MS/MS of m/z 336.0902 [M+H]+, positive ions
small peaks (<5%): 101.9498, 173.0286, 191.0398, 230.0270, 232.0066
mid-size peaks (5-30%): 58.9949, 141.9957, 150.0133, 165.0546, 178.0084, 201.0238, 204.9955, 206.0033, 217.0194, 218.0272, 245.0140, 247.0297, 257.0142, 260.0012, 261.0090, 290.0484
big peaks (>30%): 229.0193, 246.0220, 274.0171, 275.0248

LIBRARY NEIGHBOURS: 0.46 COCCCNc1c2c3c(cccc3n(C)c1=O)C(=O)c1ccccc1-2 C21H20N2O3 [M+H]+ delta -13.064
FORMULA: C16H17NO5S
GROUPS: ester; ketone; methoxy; benzene ring; thiazole
SMILES: CCOC(=O)c1nc(C)sc1C(=O)c1ccc(OC)c(OC)c1
NAME: Ethyl 5-(3,4-dimethoxybenzoyl)-2-methyl-1,3-thiazole-4-carboxylate
INSTRUMENT: Orbitrap ID-X
COLLISION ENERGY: 60% (normalized)
